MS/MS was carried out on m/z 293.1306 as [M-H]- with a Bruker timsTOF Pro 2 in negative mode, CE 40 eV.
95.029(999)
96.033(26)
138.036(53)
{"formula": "C15H19FN2O3", "precursor_ion": "C15H18FN2O3-", "fragments": "138.036 C7H5FNO-, 95.029 C6H4F-", "groups": "carboxylic acid, amide, tertiary amine, benzene ring, aryl fluoride", "smiles": "CC(C(=O)O)N1CCCN(C(=O)c2ccc(F)cc2)CC1", "name": "2-[4-(4-fluorobenzoyl)-1,4-diazepan-1-yl]propanoic acid"}
